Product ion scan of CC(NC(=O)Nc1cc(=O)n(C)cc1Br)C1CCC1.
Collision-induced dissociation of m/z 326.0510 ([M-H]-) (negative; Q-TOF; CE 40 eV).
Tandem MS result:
121.0403 / 100%; 200.9677 / 57%; 106.0164 / 49%; 78.9181 / 31%
Collision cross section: 193.9
